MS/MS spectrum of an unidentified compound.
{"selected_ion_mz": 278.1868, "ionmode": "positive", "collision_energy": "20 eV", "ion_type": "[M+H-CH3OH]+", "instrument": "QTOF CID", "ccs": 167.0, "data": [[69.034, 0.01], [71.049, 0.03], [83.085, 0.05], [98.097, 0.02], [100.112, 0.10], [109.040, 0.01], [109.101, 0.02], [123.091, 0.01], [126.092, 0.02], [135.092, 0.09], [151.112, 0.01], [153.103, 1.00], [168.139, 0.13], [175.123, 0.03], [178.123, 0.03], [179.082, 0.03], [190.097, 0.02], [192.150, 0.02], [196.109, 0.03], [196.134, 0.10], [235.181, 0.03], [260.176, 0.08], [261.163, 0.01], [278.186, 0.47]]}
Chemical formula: C16H27N3O3. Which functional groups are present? amide, methoxy, pyrazole. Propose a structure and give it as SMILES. CCC(CC)(CNC(=O)C1CCOC1c1ccnn1C)OC. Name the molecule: (2R,3R)-N-(2-ethyl-2-methoxybutyl)-2-(1-methyl-1H-pyrazol-5-yl)oxolane-3-carboxamide.
